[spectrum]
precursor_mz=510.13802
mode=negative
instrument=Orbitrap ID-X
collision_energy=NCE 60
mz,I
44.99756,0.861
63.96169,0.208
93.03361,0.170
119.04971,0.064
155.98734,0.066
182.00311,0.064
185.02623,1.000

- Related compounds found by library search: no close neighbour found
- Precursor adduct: [M+HCOO]-
- Neutral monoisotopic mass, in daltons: 465.1392
- Which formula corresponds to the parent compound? C21H27N3O5S2
- Elemental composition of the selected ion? C22H28N3O7S2-
- Which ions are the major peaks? 119.04971 C8H7O-
- Elucidated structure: n1ccccc1N1CCN(C2CS(=O)(=O)CC2S(=O)(=O)c2ccc(OCC)cc2)CC1
